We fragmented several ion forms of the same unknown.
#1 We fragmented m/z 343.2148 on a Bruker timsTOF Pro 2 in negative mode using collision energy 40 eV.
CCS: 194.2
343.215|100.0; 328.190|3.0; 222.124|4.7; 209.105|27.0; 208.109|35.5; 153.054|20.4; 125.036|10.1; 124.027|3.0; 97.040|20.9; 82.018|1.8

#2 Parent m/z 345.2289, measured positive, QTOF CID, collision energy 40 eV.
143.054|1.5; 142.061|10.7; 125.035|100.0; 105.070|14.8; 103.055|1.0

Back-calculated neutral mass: 344.2221 from 343.2148 as [M-H]-, 344.2216 from 345.2289 as [M+H]+.
FORMULA	C19H28N4O2
FRAGMENTS	from the [M+H]+ precursor, 142.061 C5H8N3O2+; 125.035 C5H5N2O2+; 105.070 C8H9+
SMILES	CCC(CC)(CNC(=O)c1cc(O)n(C)n1)NC(C)c1ccccc1
